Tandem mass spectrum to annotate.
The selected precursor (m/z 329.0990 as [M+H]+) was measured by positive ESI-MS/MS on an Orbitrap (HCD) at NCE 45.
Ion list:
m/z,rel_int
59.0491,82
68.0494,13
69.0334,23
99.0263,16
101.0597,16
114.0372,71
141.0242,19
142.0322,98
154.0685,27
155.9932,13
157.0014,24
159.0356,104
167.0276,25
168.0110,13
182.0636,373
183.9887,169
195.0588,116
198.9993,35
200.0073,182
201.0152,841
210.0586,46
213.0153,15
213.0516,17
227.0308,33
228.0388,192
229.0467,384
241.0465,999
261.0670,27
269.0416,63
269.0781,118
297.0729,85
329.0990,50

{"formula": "C14H20N2O3S2", "rdbe": "6", "smiles": "CCC(Sc1nc2c(c(=O)n1CC)SC(C)C2)C(=O)OC"}
